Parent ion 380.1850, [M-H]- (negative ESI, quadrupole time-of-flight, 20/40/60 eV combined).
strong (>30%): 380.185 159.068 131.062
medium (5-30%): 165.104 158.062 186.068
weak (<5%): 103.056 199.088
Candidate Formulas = C19H23N7O2 (+2.5 ppm), C19H31N3OS2 (+3.7 ppm), C15H28F5NO4 (-4.1 ppm), C17H33FNO3PS (+5.2 ppm), C15H29ClFN5O3 (-5.3 ppm); 56 CHNOPSFCl formulas within 10 ppm
Formula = C19H23N7O2
Precursor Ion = C19H22N7O2-
Fragments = 159.068 C8H7N4-
Smiles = c1(CC(=O)NC2CCCCC2)noc(Cn2nnc(-c3ccc(C)cc3)n2)n1
